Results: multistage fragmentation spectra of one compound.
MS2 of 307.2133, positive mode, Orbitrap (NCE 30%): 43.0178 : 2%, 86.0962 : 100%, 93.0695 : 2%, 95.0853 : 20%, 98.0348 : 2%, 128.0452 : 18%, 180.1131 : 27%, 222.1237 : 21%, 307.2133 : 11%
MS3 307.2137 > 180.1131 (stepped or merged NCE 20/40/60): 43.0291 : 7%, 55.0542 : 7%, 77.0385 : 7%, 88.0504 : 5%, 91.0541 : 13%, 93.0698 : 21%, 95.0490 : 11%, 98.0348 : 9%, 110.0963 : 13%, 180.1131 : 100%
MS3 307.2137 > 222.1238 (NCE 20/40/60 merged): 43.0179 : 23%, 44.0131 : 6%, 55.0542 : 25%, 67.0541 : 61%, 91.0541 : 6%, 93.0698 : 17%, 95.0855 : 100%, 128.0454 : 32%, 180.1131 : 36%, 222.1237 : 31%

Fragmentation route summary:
C16H27N4O2+ -(C7H13NO)-> C9H14N3O+
C16H27N4O2+ -(C5H11N)-> C11H16N3O2+
1. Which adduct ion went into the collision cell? [M+H]+
2. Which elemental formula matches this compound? C16H26N4O2
3. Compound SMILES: Cc1nc(C(=O)NCC2(N3CCCCC3)CCCCC2)no1
